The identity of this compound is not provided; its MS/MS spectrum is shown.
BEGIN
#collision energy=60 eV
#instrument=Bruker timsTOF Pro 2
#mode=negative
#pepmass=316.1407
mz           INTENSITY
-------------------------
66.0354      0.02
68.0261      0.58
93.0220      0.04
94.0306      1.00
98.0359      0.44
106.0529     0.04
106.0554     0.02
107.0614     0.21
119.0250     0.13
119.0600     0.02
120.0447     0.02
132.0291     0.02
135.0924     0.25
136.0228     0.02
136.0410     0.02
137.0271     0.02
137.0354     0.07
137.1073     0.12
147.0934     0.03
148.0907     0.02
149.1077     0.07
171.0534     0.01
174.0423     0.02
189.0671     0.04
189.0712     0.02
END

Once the [M-H]- adduct is accounted for, M = 316.1407 + 1.0073 = 317.1480 Da.
Accurate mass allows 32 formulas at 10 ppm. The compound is C15H19N5O3 (-2.6 ppm, 9 rings plus double bonds).
Explaining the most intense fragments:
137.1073 C8H13N2-, loss of C7H5N3O3
135.0924 C8H11N2-, loss of C7H7N3O3
119.0250 C6H3N2O-, loss of C9H15N3O2
107.0614 C6H7N2-, loss of C9H11N3O3
98.0359 C3H4N3O-, loss of C12H14N2O2
94.0306 C5H4NO-, loss of C10H14N4O2
68.0261 C2H2N3-, loss of C13H16N2O3
Portions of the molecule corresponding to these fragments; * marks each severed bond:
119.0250 *NC(=O)c1ncccc1*
98.0359 *n1cc(CO)nn1
94.0306 *c1ncccc1O
68.0261 *c1cn(*)nn1
Which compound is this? 3-hydroxy-N-[(1S,2R)-2-[4-(hydroxymethyl)-1H-1,2,3-triazol-1-yl]cyclohexyl]pyridine-2-carboxamide, C15H19N5O3, SMILES O=C(NC1CCCCC1n1cc(CO)nn1)c1ncccc1O.
